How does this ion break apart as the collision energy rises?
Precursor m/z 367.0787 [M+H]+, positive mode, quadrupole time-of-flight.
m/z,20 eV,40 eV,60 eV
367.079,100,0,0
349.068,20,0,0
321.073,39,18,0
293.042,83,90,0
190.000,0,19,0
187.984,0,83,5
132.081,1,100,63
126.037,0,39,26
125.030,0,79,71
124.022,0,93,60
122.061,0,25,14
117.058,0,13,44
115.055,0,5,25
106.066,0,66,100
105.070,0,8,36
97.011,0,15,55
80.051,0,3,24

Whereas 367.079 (C16H19N2O4S2+) is the most intense fragment under gentle conditions, 106.066 (C7H8N+) prevails under harsh ones.
formula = C16H18N2O4S2
smiles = CC(Cc1ccc(NS(=O)(=O)c2cnc(C3CC3)s2)cc1)C(=O)O
